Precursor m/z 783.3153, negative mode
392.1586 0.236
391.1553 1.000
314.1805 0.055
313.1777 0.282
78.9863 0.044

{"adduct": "[2M-H]-", "neutral_mass": "392.1617", "formula": "C16H28N2O7S", "fragments": "78.9863 CH3O2S-", "smiles": "CS(=O)(=O)N(CC(=O)O)CC1CN(C(=O)COC2CCCCC2)CCO1", "instrument": "Bruker timsTOF Pro 2", "collision_energy": "stepped 20/40/60 eV", "ccs": "268.4"}
